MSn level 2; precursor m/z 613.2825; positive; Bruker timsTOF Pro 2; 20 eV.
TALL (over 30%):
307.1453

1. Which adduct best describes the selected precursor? [2M+H]+
2. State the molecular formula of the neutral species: C16H19FN2O3
3. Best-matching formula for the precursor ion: C32H39F2N4O6+
